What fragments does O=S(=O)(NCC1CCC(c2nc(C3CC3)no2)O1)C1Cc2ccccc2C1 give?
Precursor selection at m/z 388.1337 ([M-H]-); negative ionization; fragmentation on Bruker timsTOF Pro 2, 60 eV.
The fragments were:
64.9695 53 HO2S-
125.0724 132 C6H9N2O-
126.0564 999
208.1056 26
CCS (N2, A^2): 192.8
